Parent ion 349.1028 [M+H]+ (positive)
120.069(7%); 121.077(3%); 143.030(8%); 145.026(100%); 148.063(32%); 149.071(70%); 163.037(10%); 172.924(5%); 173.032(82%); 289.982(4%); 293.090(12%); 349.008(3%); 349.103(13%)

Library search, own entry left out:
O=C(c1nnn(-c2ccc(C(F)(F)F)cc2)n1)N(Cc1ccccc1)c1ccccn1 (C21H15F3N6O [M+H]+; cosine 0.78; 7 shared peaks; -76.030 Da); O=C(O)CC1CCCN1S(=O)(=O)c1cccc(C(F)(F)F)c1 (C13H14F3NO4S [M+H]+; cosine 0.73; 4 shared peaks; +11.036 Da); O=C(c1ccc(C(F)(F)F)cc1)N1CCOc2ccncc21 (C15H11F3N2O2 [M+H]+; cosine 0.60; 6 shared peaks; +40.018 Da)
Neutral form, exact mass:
348.0946
Q: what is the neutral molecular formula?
C15H11F3N6O
Assigned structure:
Cc1cccc(NC(=O)c2nnn(-c3ccc(C(F)(F)F)cc3)n2)n1
Which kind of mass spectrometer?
Orbitrap ID-X
Which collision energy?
NCE 15/20/60 merged
